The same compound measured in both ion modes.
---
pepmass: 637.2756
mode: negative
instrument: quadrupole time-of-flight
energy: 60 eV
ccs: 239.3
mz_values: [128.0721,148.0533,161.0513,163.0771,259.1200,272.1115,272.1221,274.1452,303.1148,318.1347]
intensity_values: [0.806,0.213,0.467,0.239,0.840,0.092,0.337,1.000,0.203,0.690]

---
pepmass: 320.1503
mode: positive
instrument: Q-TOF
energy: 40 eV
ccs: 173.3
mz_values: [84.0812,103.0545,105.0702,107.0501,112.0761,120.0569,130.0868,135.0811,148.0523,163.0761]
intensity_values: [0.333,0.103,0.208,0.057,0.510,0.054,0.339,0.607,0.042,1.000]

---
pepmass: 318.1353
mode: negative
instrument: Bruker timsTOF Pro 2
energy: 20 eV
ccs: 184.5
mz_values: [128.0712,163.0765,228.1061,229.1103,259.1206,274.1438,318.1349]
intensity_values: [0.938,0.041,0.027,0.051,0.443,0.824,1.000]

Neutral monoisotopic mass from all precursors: 319.1414 from 637.2756 as [2M-H]-, 319.1430 from 320.1503 as [M+H]+, 319.1426 from 318.1353 as [M-H]-.
formula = C17H21NO5
fragments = from the [M+H]+ precursor, 163.0761 C10H11O2+, 135.0811 C9H11O+, 130.0868 C6H12NO2+, 112.0761 C6H10NO+, 84.0812 C5H10N+
smiles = COc1ccc2c(c1)CC(C(=O)N1CCCC(C(=O)O)C1)CO2
